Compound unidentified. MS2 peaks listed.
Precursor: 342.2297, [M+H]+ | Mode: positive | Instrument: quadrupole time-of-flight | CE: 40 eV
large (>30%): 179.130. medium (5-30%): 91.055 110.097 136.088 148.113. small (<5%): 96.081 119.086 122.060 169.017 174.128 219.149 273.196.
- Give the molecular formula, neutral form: C19H27N5O
- Please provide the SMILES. Cc1ccccc1CCNC(=O)CN1CCCC(Cn2cncn2)C1
